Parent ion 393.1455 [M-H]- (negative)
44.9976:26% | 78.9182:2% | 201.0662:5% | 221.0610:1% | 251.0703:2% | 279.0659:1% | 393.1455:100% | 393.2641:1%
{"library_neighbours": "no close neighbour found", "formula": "C22H22N2O5", "fragments": "44.9976 CHO2-", "groups": "lactam, ketone, tertiary amine, benzene ring", "smiles": "CN(C)CCN1C(=O)C(=O)C(=C(O)c2ccccc2)C1c1ccc2c(c1)OCO2", "instrument": "Orbitrap ID-X", "collision_energy": "NCE 20"}
